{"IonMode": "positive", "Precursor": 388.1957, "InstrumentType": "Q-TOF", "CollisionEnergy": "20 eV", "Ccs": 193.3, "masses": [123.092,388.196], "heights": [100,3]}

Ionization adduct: [M+H]+. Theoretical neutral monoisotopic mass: 387.1882. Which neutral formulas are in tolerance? C17H24F3N5O2 (+0.6 ppm), C19H30FNO4S (+1.2 ppm), C11H27ClFN9O3 (-6.5 ppm); 69 CHNOPSFCl formulas within 10 ppm. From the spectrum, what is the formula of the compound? C17H24F3N5O2. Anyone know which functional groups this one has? methoxy; tertiary amine; piperidine; pyrazole; trifluoromethyl. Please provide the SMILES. N1(Cc2cn(C)nc2CC)CCC(OC)(c2nc(CC(F)(F)F)no2)CC1.
